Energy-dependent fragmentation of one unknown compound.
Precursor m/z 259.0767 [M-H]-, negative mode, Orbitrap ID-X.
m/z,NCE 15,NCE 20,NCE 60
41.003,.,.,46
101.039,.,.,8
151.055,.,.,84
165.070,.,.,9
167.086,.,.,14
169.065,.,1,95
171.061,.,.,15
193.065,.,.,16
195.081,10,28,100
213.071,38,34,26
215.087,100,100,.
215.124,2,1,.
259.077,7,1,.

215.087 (C14H12FO-) is most intense at low collision energy but is overtaken by 195.081 (C14H11O-) at high collision energy.
1. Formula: C15H13FO3
2. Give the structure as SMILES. CC(O)(C(=O)O)c1ccc(-c2ccccc2)c(F)c1
